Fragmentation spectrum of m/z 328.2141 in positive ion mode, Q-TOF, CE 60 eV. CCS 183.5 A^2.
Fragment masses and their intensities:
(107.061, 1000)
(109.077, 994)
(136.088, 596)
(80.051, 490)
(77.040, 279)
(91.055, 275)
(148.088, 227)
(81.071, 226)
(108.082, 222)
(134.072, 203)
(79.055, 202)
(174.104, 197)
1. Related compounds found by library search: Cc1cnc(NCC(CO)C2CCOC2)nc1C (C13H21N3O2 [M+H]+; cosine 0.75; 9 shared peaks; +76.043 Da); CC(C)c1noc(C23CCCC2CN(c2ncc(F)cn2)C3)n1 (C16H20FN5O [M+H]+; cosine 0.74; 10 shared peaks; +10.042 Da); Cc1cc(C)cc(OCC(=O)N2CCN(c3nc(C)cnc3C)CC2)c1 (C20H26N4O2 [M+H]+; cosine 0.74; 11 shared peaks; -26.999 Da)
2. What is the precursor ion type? [M+H]+
3. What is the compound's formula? C18H25N5O
4. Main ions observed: 136.088 C7H10N3+; 109.077 C6H9N2+; 107.061 C6H7N2+
5. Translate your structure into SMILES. Cc1cnc(C)c(N2CC3CCCC3(c3nc(C(C)C)no3)C2)n1
